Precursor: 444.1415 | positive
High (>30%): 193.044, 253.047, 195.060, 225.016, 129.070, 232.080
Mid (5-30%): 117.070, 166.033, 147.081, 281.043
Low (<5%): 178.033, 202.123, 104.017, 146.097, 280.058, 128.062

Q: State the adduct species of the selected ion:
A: [M+H]+
Q: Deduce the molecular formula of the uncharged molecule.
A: C22H25N3O3S2
Q: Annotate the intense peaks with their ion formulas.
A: 253.047 C11H13N2OS2+, 232.080 C13H14NOS+, 225.016 C9H9N2OS2+, 195.060 C9H11N2OS+, 193.044 C9H9N2OS+, 147.081 C10H11O+, 129.070 C10H9+, 117.070 C9H9+
Q: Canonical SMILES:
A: Cc1sc2nc(CSC(C)C(=O)NC3(CO)Cc4ccccc4C3)[nH]c(=O)c2c1C
Q: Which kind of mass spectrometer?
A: Bruker timsTOF Pro 2
Q: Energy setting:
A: 40 eV
Q: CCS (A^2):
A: 203.3
